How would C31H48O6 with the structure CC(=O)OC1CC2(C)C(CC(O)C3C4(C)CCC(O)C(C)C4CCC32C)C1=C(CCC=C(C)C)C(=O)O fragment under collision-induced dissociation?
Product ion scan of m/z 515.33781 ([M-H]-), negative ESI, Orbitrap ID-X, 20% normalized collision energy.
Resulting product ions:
dominant (>30%) at m/z 221.15379 [C14H21O2-], 59.01350 [C2H3O2-], 455.31477 [C29H43O4-], 515.33557 [C31H47O6-], 393.31492 [C28H41O-].
intermediate (5-30%) at m/z 473.32538 [C29H45O5-], 471.34644 [C30H47O4-], 425.30417 [C28H41O3-], 109.06559 [C7H9O-], 411.32510 [C28H43O2-], 189.16419 [C14H21-].
minor (<5%) at m/z 389.26804 [C24H37O4-], 313.21500 [C21H29O2-], 223.16975 [C14H23O2-].
